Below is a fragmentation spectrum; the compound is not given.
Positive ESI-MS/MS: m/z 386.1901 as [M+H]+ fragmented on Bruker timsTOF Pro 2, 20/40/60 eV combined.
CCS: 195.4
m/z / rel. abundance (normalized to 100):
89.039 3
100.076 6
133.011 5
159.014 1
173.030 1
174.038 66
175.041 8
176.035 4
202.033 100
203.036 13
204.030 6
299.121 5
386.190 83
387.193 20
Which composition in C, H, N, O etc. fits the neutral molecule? C21H27N3O2S. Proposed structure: c1(-c2cccc(C(=O)N3CCCC(CN4CCOCC4)C3)c2)csc(C)n1.
